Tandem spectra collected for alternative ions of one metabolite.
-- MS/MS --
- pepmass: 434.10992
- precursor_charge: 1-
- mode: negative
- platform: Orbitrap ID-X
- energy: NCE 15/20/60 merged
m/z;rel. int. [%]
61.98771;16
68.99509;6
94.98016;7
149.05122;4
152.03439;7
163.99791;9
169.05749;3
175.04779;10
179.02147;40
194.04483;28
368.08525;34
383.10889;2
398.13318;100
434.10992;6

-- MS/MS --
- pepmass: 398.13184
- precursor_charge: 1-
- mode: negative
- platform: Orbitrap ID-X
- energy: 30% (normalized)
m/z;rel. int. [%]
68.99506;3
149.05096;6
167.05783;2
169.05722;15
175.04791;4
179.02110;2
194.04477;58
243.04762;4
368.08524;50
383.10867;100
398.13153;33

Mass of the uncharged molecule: 399.1405 from 434.10992 as [M+Cl]-; 399.1391 from 398.13184 as [M-H]-.
{"formula": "C18H20F3N3O4", "fragments": "from the [M+Cl]- precursor, 398.13318 C18H19F3N3O4-; 368.08525 C16H13F3N3O4-; 68.99509 CF3-", "smiles": "COc1cc(NC(=O)Cn2nc(C(F)(F)F)c3c2CCC3)cc(OC)c1OC", "name": "2-[3-(trifluoromethyl)-5,6-dihydrocyclopenta[c]pyrazol-1(4H)-yl]-N-(3,4,5-trimethoxyphenyl)acetamide"}
